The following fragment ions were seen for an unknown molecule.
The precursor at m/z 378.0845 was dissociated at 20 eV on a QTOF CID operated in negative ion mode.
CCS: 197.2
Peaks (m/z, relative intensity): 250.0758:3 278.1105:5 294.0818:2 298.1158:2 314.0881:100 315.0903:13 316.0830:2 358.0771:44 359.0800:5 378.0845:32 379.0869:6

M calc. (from [M-H]-): 378.0845 + 1.0073 = 379.0918 Da
Elemental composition C15H17ClF3N3O3 (+1.9 ppm, RDBE 7), picked from 137 formulas within 10 ppm.
Peak-by-peak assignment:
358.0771 C15H15ClF2N3O3-, loss of hydrogen fluoride (FH)
314.0881 C14H15ClF2N3O-, loss of CHFO2
278.1105 C14H14F2N3O-, loss of CH2ClFO2
These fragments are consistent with 5-chloro-6-{3-[(3,3,3-trifluoropropanamido)methyl]piperidin-1-yl}pyridine-3-carboxylic acid, C15H17ClF3N3O3 (N1(c2ncc(C(=O)O)cc2Cl)CCCC(CNC(=O)CC(F)(F)F)C1).
